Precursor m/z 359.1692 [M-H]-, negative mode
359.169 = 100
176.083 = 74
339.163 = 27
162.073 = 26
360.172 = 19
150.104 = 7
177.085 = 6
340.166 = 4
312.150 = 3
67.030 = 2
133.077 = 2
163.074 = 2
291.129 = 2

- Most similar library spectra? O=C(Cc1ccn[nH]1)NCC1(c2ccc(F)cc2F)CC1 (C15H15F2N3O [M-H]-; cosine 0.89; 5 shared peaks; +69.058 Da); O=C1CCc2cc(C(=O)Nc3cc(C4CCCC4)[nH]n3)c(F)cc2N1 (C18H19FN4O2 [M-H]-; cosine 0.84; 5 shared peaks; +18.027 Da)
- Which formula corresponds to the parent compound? C19H22F2N4O
- Major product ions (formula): 339.163 C19H20FN4O-, 176.083 C9H10N3O-, 162.073 C10H9FN-
- Structure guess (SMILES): O=C(NCC1(c2ccc(F)cc2F)CC1)N1CCCCC1c1cn[nH]c1
- Instrument: Bruker timsTOF Pro 2
- Which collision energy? 20 eV
- CCS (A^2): 181.5
